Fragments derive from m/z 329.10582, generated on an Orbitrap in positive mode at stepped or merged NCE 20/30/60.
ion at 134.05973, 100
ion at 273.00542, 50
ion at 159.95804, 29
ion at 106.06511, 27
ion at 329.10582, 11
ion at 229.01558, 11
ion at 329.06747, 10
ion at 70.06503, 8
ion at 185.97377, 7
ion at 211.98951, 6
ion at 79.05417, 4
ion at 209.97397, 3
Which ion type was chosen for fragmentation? [M+H]+. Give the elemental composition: C18H17ClN2O2. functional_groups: amide, ketone, aniline nitrogen, benzene ring, aryl chloride. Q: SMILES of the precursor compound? Cc1cc(N)ccc1C(=O)N1CCCC(=O)c2cc(Cl)ccc21.
